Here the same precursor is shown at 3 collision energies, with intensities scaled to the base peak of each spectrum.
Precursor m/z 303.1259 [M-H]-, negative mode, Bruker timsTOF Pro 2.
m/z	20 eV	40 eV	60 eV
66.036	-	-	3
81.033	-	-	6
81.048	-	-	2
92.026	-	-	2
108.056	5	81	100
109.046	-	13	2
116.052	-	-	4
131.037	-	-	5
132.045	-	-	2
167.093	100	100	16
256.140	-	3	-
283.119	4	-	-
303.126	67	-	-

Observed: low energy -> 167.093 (C7H11N4O-) base peak; high energy -> 108.056 (C5H6N3-) base peak.
Fragments: 167.093 C7H11N4O-, 109.046 C7H6F-, 108.056 C5H6N3-
Formula: C15H17FN4O2
Smiles: O=C(Cc1ccccc1F)NCC1CCC(c2ncn[nH]2)O1
